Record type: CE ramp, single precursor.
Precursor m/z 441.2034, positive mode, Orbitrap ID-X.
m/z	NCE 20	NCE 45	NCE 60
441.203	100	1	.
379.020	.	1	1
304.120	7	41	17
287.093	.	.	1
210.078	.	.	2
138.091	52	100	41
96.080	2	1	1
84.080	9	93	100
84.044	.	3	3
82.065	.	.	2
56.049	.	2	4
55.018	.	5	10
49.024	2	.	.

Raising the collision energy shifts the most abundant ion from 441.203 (C25H25N6O2+) to 84.080 (C5H10N+).
Precursor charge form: [M+H]+
State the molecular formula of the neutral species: C25H24N6O2
Report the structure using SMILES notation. C=CC(=O)N1CCCC(n2nc(-c3ccc(Oc4ccccc4)cc3)c3c(N)ncnc32)C1
Compound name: Ibrutinib
